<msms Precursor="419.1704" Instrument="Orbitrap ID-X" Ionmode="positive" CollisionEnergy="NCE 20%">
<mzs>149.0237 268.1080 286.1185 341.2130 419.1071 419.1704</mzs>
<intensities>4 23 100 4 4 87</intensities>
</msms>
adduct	[M+H]+
formula	C23H22N4O4
name	N-(2,3-DIHYDRO-1,4-BENZODIOXIN-6-YL)-5-(2-METHYLPROPYL)-4-OXO-4H,5H-PYRAZOLO[1,5-A]QUINOXALINE-2-CARBOXAMIDE
smiles	CC(C)Cn1c(=O)c2cc(C(=O)Nc3ccc4c(c3)OCCO4)nn2c2ccccc21
